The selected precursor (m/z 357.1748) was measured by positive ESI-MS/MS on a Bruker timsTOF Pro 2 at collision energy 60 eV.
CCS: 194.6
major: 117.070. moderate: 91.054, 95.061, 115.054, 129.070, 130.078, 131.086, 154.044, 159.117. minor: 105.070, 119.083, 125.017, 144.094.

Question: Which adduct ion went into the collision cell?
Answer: [M+H]+
Question: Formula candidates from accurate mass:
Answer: C15H27ClF2N2O3 (-0.9 ppm), C19H24N4OS (+1.2 ppm), C15H32O5S2 (-4.5 ppm); 60 CHNOPSFCl formulas within 10 ppm
Question: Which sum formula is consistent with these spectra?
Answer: C19H24N4OS
Question: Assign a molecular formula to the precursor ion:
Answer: C19H25N4OS+
Question: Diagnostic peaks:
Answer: 91.054 = benzyl/tropylium
Question: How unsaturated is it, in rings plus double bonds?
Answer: 10
Question: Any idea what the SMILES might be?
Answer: Cc1cc(N)nc(SCC(=O)NC(C)c2ccc3c(c2)CCCC3)n1
